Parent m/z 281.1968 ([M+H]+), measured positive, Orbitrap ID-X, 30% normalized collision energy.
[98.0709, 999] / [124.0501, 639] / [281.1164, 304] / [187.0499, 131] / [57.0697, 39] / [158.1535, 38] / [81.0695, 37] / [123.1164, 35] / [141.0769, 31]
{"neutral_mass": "280.1899", "candidate_formulas": "C14H24N4O2 (-1.4 ppm), C9H25ClN8 (+1.6 ppm), C13H28O6 (+3.3 ppm)", "formula": "C14H24N4O2", "rdbe": "5", "smiles": "C1CCC(C(C)(CO)NC(=O)Nc2ccnn2C)CC1"}
